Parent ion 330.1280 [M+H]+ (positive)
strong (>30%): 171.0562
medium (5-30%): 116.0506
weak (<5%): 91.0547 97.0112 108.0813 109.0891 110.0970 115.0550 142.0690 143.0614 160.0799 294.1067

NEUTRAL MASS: 329.1198
FORMULA: C17H19N3O2S
SMILES: O=C(c1cc(-c2ccccc2)[nH]n1)N1CCC2CCC(C1)S2=O
INSTRUMENT: Bruker timsTOF Pro 2
COLLISION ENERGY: 40 eV
CCS: 180.1
